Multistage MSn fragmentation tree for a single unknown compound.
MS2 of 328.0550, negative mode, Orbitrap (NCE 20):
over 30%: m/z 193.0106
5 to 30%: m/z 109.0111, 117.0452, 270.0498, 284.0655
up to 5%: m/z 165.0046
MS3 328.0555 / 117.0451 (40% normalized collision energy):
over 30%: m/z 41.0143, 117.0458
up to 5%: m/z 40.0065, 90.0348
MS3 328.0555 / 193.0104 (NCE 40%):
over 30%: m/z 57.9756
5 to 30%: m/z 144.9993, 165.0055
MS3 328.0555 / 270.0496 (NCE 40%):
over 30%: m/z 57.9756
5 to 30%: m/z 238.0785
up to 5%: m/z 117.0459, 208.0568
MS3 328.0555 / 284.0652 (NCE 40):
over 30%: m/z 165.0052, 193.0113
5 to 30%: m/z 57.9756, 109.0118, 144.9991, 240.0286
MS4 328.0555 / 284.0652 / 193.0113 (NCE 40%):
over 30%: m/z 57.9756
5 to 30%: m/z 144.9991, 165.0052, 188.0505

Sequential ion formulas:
C16H11FN3O2S-, minus C2H2O2 gives C14H9FN3S-
C16H11FN3O2S-, minus CO2 gives C15H11FN3S-
{"adduct": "[M-H]-", "formula": "C16H12FN3O2S", "smiles": "c1cc(F)ccc1-c1nnc(SCC(=O)O)n1-c1ccccc1"}
